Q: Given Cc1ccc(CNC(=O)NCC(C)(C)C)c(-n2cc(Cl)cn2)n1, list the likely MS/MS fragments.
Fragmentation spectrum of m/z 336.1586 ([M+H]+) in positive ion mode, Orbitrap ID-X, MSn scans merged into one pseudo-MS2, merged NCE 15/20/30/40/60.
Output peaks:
strong (>30%): 206.048 [C10H9ClN3+]
medium (5-30%): 88.112 [C5H14N+] 116.049 132.068 [C8H8N2+] 143.060 [C9H7N2+] 170.071 [C10H8N3+] 171.079 [C10H9N3+] 179.037 223.075 [C10H12ClN4+] 249.054 [C11H10ClN4O+] 336.158 [C16H23ClN5O+]
weak (<5%): 144.068
